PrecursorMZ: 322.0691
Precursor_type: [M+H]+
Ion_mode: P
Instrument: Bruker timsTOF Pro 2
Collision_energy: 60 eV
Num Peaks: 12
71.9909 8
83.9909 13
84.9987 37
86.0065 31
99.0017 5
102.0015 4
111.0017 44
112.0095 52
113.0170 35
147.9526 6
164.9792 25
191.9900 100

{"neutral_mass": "321.0606", "precursor_ion": "C14H16N3O2S2+", "fragments": "164.9792 C3H5N2O2S2+, 147.9526 C3H2NO2S2+, 113.0170 C4H5N2S+, 112.0095 C4H4N2S+, 111.0017 C4H3N2S+, 86.0065 C3H4NS+, 84.9987 C3H3NS+, 83.9909 C3H2NS+", "formula": "C14H15N3O2S2", "rdbe": "9", "groups": "sulfonamide, benzene ring, thiazole", "smiles": "c1cccc(C2=CCN(c3ncc(S(N)(=O)=O)s3)CC2)c1"}
